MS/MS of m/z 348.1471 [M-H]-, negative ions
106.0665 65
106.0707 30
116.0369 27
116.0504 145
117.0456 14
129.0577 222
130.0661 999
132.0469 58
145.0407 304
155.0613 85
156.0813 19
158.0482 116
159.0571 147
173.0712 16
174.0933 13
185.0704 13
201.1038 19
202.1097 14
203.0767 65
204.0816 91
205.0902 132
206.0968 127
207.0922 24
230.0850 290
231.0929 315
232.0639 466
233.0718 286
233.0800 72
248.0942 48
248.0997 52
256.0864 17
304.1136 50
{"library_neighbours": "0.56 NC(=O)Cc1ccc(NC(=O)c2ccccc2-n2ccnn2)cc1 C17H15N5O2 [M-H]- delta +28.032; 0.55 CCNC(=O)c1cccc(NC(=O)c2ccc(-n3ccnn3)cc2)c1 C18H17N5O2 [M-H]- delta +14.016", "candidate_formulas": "C19H19N5O2 (+1.4 ppm), C16H25F2NO3S (+5.9 ppm), C17H18F3N5 (+8.4 ppm), C14H17F2N9 (-8.9 ppm); 54 CHNOPSFCl formulas within 10 ppm", "formula": "C19H19N5O2", "fragments": "233.0718 C15H9N2O-; 159.0571 C9H7N2O-; 145.0407 C8H5N2O-; 130.0661 C9H8N-; 129.0577 C9H7N-", "name": "N-ethyl-3-methyl-4-[2-(1H-1,2,3-triazol-1-yl)benzamido]benzamide", "smiles": "c1cn(-c2ccccc2C(=O)Nc2ccc(C(=O)NCC)cc2C)nn1", "instrument": "Bruker timsTOF Pro 2", "collision_energy": "60 eV", "ccs": "191.6"}
